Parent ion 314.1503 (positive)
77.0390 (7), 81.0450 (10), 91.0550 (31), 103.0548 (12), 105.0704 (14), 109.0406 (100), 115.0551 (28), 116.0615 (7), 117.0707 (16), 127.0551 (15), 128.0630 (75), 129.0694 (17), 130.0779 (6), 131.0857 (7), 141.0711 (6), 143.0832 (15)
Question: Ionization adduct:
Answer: [M+H]+
Question: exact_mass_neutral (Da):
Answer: 313.1426
Question: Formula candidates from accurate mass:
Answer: C17H19N3O3 (+1.2 ppm), C13H23F3NO2P (+3.7 ppm), C16H24ClNO3 (-4.6 ppm), C12H28ClN3S2 (+5.4 ppm), C13H15N9O (+9.8 ppm); 35 CHNOPSFCl formulas within 10 ppm
Question: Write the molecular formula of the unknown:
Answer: C17H19N3O3
Question: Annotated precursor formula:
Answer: C17H20N3O3+
Question: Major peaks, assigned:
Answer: 128.0630 C10H8+; 117.0707 C9H9+; 115.0551 C9H7+; 109.0406 C5H5N2O+; 91.0550 C7H7+
Question: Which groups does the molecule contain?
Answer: carboxylic acid; amide; benzene ring; piperidine; pyrazole
Question: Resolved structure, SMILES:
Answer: Cn1nccc1C(=O)N1CCC(C(=O)O)(c2ccccc2)CC1
Question: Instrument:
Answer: Bruker timsTOF Pro 2
Question: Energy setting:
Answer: 60 eV
Question: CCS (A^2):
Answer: 178.2
